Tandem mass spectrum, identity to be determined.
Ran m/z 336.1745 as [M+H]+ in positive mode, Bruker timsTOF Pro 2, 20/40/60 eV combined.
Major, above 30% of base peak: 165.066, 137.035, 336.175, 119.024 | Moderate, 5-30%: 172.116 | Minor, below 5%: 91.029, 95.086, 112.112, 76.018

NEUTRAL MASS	335.1667
PRECURSOR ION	C17H26N3O2S+
FRAGMENTS	172.116 C9H18NS+; 165.066 C8H9N2O2+; 137.035 C6H5N2O2+; 119.024 C6H3N2O+; 91.029 C5H3N2+
FORMULA	C17H25N3O2S
RDBE	7
GROUPS	urea, thioether, pyridine
SMILES	CCn1cc(NC(=O)N2CCSC3(CCCCC3)C2)ccc1=O
